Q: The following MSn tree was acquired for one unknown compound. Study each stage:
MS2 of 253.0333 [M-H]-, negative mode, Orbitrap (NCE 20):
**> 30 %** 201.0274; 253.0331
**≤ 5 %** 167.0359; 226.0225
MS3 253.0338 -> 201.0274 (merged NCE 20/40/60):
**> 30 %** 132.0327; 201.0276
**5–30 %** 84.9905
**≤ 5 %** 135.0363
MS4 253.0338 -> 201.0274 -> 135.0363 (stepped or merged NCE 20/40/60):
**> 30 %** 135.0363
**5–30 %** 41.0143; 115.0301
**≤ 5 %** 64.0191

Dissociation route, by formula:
C10H4F3N4O- -(C2N2)-> C8H4F3N2O-
formula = C10H5F3N4O
smiles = N#CC(C#N)=NNc1ccc(OC(F)(F)F)cc1
name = FCCP
